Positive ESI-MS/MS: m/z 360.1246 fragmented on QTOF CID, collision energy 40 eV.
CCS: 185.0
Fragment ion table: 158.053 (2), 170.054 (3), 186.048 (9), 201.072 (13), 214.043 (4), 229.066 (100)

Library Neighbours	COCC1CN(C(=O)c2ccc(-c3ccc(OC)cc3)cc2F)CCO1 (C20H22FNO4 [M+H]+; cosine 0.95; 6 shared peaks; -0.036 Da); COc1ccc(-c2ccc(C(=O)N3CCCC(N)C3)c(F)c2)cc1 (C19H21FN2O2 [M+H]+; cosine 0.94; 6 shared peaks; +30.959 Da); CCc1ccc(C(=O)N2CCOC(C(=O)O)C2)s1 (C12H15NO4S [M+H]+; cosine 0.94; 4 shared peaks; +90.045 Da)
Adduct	[M+H]+
Formula	C19H18FNO5
Fragments	229.066 C14H10FO2+; 214.043 C13H7FO2+; 201.072 C13H10FO+; 186.048 C12H7FO+
Smiles	COc1ccc(-c2ccc(C(=O)N3CCOC(C(=O)O)C3)c(F)c2)cc1
